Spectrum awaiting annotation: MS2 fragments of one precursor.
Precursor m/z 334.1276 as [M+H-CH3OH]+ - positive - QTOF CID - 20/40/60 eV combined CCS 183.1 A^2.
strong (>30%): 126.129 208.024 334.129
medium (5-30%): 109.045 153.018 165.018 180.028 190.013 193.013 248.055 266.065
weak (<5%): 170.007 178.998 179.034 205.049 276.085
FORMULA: C19H24FNO3S
SMILES: COCc1c(C(=O)N(CC2CCC2)C(C)CO)sc2cccc(F)c12
